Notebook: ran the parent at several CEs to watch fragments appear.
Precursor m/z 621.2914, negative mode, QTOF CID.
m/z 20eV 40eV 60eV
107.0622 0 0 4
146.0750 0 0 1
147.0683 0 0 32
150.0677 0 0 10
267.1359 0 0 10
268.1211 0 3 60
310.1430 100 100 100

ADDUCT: [2M-H]-
FORMULA: C15H17N7O
NAME: 6-[3-(2-amino-6-hydroxypyrimidin-4-yl)pyrrolidin-1-yl]-2-ethylpyrimidine-4-carbonitrile
SMILES: CCc1nc(C#N)cc(N2CCC(c3cc(O)nc(N)n3)C2)n1
